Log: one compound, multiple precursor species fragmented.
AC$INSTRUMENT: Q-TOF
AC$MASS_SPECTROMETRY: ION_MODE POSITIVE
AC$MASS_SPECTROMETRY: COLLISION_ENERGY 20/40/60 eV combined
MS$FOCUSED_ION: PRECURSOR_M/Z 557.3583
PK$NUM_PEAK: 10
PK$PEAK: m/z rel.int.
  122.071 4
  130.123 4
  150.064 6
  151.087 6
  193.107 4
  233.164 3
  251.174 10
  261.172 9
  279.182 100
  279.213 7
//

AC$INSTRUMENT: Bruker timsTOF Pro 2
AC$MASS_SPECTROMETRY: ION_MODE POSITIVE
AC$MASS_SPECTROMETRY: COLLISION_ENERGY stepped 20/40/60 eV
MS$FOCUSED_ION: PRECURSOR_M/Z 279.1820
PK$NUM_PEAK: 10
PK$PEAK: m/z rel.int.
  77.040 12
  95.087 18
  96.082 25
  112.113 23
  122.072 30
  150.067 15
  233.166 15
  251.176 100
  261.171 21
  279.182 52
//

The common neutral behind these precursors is 278.1755 from 557.3583 as [2M+H]+; 278.1747 from 279.1820 as [M+H]+.
Formula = C14H22N4O2
Fragments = from the [2M+H]+ precursor, 279.182 C14H23N4O2+, 261.172 C14H21N4O+, 193.107 C9H13N4O+, 130.123 C7H16NO+, 122.071 C6H8N3+
Smiles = CCC1(CO)CCCN1C(=O)C1CCc2[nH]nnc2C1
